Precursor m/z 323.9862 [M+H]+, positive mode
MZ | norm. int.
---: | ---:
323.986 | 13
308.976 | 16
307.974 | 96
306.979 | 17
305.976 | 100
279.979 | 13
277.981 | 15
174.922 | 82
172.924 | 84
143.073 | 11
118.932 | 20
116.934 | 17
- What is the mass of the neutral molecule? 322.9793
- Deduce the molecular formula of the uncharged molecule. C13H10BrNO4
- Assign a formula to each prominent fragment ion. 305.976 C13H9BrNO3+; 277.981 C12H9BrNO2+; 172.924 C5H2BrO2+; 116.934 C3H2Br+
- Top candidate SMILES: Cc1ccc(NC(=O)c2ccc(Br)o2)cc1C(=O)O
- Instrument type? Bruker timsTOF Pro 2
- Which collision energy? stepped 20/40/60 eV
- CCS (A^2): 167.1
